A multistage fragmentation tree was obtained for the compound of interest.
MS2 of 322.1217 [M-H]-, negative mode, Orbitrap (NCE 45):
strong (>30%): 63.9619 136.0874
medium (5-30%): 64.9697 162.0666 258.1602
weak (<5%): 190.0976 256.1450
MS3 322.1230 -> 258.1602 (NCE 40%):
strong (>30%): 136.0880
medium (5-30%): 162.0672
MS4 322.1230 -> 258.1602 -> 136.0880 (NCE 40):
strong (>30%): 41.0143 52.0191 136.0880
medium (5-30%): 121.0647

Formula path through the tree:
C15H20N3O3S- -(O2S)-> C15H20N3O- -(C8H10O)-> C7H10N3-
Which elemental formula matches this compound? C15H21N3O3S. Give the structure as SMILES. Cc1c(NC(=O)C2CC23CCS(=O)(=O)CC3)n[nH]c1C1CC1.
